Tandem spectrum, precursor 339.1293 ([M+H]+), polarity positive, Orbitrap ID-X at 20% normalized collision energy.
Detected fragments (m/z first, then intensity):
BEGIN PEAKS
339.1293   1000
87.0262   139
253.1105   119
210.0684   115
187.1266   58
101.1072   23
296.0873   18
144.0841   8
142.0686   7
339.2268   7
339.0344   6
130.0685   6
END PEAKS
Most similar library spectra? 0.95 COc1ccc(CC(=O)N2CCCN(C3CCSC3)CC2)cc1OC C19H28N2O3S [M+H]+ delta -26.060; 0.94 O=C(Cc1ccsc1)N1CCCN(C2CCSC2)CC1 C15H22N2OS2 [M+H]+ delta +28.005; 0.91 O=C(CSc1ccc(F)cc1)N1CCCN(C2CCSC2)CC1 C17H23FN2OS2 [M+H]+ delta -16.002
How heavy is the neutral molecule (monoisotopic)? 338.1220
Formulas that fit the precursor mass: C17H23ClN2OS (+0.2 ppm), C15H25ClFO3P (+1.9 ppm), C12H23ClF4N2S (+4.0 ppm), C10H20ClFN8S (+4.7 ppm); 32 CHNOPSFCl formulas within 5 ppm
Which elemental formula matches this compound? C17H23ClN2OS
MS2 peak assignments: 253.1105 C13H18ClN2O+; 210.0684 C11H13ClNO+; 187.1266 C9H19N2S+; 87.0262 C4H7S+
SMILES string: O=C(Cc1ccccc1Cl)N1CCCN(C2CCSC2)CC1
